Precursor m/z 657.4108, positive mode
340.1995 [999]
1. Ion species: [2M+Na]+
2. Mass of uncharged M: 317.2103
3. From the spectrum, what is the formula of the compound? C18H27N3O2
4. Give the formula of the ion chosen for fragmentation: C36H54N6NaO4+
5. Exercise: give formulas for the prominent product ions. 340.1995 C18H27N3NaO2+
6. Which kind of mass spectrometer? Bruker timsTOF Pro 2
7. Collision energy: 20 eV
8. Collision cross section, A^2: 275.7
